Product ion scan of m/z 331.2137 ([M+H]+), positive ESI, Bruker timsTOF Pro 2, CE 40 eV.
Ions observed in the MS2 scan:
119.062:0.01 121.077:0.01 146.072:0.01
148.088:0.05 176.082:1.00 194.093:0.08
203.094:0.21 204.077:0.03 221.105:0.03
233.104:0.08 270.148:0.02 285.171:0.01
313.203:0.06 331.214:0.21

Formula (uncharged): C18H26N4O2
Structure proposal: CCCC1CCCCN1C(=O)c1cc(N2CCNC(=O)C2)ccn1
Identified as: 4-[2-(2-propylpiperidine-1-carbonyl)pyridin-4-yl]piperazin-2-one
